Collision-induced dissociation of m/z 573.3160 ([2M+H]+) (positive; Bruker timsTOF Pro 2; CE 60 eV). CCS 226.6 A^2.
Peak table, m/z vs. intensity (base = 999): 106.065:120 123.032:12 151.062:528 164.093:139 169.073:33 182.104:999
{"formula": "C14H18N6O", "smiles": "CC(c1cccnc1)N(C)C(=O)c1nc2n(n1)CCCN2"}
